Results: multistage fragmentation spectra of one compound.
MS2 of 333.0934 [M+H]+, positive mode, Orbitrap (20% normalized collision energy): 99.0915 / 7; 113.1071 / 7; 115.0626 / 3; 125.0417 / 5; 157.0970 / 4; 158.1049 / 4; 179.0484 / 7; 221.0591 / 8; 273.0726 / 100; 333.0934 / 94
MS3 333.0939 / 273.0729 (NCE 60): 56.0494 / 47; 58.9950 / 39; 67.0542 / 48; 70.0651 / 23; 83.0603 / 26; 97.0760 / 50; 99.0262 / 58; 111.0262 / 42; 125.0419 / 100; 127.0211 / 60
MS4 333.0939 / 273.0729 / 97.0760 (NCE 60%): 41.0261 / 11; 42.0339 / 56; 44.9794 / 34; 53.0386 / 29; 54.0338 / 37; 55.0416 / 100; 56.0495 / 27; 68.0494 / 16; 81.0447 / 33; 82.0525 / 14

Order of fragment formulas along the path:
C13H21N2O4S2+, minus C2H4O2 gives C11H17N2O2S2+, minus C6H8O2S2 gives C5H9N2+
Q: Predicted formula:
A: C13H20N2O4S2
Q: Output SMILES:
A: Cc1cc(C)c(S(=O)(=O)N2CCN(CCC(=O)O)CC2)s1
